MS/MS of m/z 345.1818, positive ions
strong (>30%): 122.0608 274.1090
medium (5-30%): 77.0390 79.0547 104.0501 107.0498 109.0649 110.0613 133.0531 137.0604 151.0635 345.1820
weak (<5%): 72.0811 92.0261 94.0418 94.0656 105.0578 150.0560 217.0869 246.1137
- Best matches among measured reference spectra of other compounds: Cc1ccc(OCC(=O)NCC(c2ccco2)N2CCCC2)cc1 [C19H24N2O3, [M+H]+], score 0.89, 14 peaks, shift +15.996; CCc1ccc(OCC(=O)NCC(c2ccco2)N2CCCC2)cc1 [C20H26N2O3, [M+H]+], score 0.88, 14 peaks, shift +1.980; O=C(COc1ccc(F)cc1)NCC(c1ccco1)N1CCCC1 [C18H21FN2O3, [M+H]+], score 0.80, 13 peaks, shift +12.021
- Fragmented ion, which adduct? [M+H]+
- Which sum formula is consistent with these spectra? C19H24N2O4
- Can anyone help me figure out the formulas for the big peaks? 274.1090 C15H16NO4+, 137.0604 C8H9O2+, 122.0608 C7H8NO+
- Which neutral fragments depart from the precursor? C4H9N (pyrrolidine) to 274.1090
- Molecule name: N-[2-(furan-2-yl)-2-(pyrrolidin-1-yl)ethyl]-2-(4-methoxyphenoxy)acetamide
- Structure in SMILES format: COc1ccc(OCC(=O)NCC(c2ccco2)N2CCCC2)cc1
- Instrument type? Bruker timsTOF Pro 2
- Which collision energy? stepped 20/40/60 eV
- CCS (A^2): 186.8
